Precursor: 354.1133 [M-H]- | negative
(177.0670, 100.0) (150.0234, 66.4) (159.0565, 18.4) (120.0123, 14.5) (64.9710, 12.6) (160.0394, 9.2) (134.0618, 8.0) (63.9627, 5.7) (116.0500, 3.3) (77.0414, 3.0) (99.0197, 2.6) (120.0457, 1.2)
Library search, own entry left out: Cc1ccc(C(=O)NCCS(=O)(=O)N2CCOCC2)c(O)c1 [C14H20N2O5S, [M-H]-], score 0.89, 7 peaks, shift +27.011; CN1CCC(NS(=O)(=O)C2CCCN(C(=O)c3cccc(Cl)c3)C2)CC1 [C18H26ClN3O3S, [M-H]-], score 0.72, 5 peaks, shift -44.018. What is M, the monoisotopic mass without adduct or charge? 355.1202. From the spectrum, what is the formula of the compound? C15H21N3O5S. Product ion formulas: 177.0670 C9H9N2O2-, 159.0565 C9H7N2O-, 150.0234 C4H8NO3S-. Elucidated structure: O=C(CNC(=O)c1ccccc1)NCCS(=O)(=O)N1CCOCC1. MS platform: Bruker timsTOF Pro 2. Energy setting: 40 eV. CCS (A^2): 179.3.
